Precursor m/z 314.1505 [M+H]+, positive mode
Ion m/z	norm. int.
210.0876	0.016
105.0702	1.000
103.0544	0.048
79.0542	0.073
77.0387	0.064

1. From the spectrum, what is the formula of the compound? C17H19N3O3
2. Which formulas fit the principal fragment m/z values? 105.0702 C8H9+, 103.0544 C8H7+, 79.0542 C6H7+, 77.0387 C6H5+
3. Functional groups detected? methoxy, carbamate, benzene ring
4. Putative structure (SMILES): COC(=O)N1CCc2nn(Cc3ccc(C)cc3)c(=O)cc2C1
5. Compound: methyl 2-[(4-methylphenyl)methyl]-3-oxo-2H,3H,5H,6H,7H,8H-pyrido[4,3-c]pyridazine-6-carboxylate
6. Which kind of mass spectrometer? Bruker timsTOF Pro 2
7. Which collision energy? 40 eV
8. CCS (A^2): 175.7
